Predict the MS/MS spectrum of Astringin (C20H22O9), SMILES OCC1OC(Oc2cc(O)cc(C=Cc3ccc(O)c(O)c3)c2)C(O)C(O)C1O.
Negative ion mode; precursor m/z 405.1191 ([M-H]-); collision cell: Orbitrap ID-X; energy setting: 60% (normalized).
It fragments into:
Mz 159.0446 Int 59 C10H7O2-; Mz 173.0602 Int 15 C11H9O2-; Mz 175.0759 Int 20; Mz 199.0757 Int 16 C13H11O2-; Mz 201.0550 Int 63 C12H9O3-; Mz 243.0652 Int 100 C14H11O4-
